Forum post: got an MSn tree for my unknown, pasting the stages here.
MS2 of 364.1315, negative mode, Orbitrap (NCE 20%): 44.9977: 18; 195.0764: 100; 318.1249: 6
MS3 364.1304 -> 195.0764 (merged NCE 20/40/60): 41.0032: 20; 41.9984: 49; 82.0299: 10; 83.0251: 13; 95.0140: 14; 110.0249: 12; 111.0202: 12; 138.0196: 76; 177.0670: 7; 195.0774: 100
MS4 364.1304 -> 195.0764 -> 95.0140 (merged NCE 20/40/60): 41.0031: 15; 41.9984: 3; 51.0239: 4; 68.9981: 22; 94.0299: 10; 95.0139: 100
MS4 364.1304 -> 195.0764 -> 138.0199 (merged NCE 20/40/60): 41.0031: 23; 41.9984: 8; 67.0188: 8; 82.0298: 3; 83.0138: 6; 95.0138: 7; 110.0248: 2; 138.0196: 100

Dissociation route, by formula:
C17H19FN3O5- -(C8H8FNO2)-> C9H11N2O3- -(C4H8N2O)-> C5H3O2-
C17H19FN3O5- -(C8H8FNO2)-> C9H11N2O3- -(C3H7N)-> C6H4NO3-
Name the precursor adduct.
[M+HCOO]-
Which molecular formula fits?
C16H18FN3O3
Name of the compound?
N-[2-(azetidin-1-yl)-2-oxoethyl]-1-(4-fluorophenyl)-5-oxopyrrolidine-3-carboxamide
2D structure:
O=C(NCC(=O)N1CCC1)C1CC(=O)N(c2ccc(F)cc2)C1
